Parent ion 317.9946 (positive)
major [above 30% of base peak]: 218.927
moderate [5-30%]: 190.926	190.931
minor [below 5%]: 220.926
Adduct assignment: [M+H-NH3]+. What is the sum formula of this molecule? C12H13BrF2N2O2. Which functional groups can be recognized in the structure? amide; benzene ring; aryl fluoride; aryl bromide. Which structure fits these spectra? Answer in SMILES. c1(C(=O)NCC(C)(C)C(N)=O)cc(F)c(F)cc1Br. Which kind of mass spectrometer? Bruker timsTOF Pro 2. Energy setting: 40 eV. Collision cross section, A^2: 157.2.
